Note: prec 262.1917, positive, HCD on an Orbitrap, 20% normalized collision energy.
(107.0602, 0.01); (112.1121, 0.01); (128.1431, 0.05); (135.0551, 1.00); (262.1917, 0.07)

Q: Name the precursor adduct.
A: [M+H]+
Q: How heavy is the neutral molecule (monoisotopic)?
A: 261.1841
Q: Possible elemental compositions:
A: C15H23N3O (+1.2 ppm), C12H24FN3O2 (-3.2 ppm)
Q: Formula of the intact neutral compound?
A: C15H23N3O
Q: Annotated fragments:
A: 135.0551 C7H7N2O+, 128.1431 C8H18N+
Q: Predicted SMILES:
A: c1(CCC(=O)N2CCCC2CC(C)C)ncccn1
